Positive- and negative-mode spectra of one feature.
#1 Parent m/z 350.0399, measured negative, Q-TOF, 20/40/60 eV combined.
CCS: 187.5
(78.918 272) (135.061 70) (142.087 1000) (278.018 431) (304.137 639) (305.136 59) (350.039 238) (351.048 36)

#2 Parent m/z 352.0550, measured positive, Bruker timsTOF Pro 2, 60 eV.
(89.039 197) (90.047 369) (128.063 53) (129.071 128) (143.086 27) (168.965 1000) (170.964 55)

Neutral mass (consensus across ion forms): 351.0472 from 350.0399 as [M-H]-, 351.0477 from 352.0550 as [M+H]+
formula: C16H18BrNO3
fragments: from the [M-H]- precursor, 278.018 C13H13BrNO-; 142.087 C7H12NO2-; 78.918 Br-
smiles: O=C(O)CCN(Cc1cccc(Br)c1)C(=O)C1CC12CC2
